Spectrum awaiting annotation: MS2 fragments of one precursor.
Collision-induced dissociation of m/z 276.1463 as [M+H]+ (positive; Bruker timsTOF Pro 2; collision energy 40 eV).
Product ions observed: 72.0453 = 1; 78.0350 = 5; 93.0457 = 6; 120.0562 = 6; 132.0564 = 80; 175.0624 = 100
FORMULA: C13H17N5O2
SMILES: C1CN(C(=O)NCc2nnc3ccccn23)C(C)CO1
NAME: 3-methyl-N-({[1,2,4]triazolo[4,3-a]pyridin-3-yl}methyl)morpholine-4-carboxamide
